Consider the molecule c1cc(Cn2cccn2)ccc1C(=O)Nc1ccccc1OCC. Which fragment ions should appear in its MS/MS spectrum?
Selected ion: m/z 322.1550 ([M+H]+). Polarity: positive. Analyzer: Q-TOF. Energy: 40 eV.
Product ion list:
77.0392 = 5.4
79.0297 = 15.7
89.0390 = 7.1
90.0469 = 5.8
103.0547 = 2.1
105.0341 = 46.0
107.0245 = 5.0
118.0419 = 11.5
130.0657 = 9.0
156.0685 = 7.9
157.0766 = 100.0
185.0717 = 54.2
197.0844 = 3.6
198.0926 = 2.5
211.1116 = 2.2
226.1223 = 3.6
